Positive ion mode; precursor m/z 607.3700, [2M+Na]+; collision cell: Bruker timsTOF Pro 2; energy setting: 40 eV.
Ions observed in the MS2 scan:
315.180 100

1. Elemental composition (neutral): C15H24N4O2
